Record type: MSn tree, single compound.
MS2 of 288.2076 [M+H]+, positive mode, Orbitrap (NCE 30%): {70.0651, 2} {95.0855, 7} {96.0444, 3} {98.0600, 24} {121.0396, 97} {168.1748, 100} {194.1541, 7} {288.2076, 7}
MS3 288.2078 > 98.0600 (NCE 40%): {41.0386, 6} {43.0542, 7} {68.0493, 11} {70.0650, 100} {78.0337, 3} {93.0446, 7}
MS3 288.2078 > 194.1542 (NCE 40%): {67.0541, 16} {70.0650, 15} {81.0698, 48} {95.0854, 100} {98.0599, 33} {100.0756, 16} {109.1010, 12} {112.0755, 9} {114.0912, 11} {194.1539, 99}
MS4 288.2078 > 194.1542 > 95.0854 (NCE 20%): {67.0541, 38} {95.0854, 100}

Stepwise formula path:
C17H26N3O+ -(C12H18N2)-> C5H8NO+
C17H26N3O+ -(C5H6N2)-> C12H20NO+ -(C5H9NO)-> C7H11+
Formula: C17H25N3O
Smiles: O=C(Nc1ccncc1)N1CCCC1CC1CCCCC1
